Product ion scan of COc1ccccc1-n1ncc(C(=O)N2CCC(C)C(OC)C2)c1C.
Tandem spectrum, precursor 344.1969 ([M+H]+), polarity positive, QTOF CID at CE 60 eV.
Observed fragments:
        mz        int annotation
================================
  117.0581         10
  143.0611         24    C9H7N2+
  144.0687         21    C9H8N2+
  171.0563         11  C10H7N2O+
  172.0636        100  C10H8N2O+
  183.0559         28  C11H7N2O+
  200.0586         78 C11H8N2O2+
  215.0823         23 C12H11N2O2+
CCS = 184.6
